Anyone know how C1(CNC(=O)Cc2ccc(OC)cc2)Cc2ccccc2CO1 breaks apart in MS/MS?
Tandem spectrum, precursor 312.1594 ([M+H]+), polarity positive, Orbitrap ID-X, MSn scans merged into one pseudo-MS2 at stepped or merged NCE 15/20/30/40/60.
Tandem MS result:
strong (>30%): 121.0645 [C8H9O+] 146.0963 [C10H12N+] 164.1070 [C10H14NO+] 312.1595 [C19H22NO3+]
medium (5-30%): 105.0697 [C8H9+] 117.0697 [C9H9+] 128.0620 [C10H8+] 129.0697 [C10H9+]
